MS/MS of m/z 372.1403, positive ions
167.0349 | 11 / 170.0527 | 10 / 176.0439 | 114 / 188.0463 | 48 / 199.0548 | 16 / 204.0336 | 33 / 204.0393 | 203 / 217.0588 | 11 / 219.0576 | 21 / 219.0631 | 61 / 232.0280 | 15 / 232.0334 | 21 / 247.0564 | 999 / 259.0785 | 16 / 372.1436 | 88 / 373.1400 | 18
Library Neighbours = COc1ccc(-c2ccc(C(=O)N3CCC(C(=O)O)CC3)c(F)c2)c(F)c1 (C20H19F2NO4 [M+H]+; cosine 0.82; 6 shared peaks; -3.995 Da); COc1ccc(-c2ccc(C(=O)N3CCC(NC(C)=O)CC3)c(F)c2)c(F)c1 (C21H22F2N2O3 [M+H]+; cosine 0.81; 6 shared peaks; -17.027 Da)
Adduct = [M+H-CH3OH]+
Neutral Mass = 403.1595
Formula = C22H23F2NO4
Precursor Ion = C21H20F2NO3+
Fragments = 247.0564 C14H9F2O2+, 204.0393 C12H6F2O+, 176.0439 C11H6F2+
Smiles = N(CC(C)C(=O)OC)(C(=O)c1ccc(-c2ccc(OC)cc2F)cc1F)C1CC1
Instrument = Bruker timsTOF Pro 2
Collision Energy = 20/40/60 eV combined
Ccs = 187.2
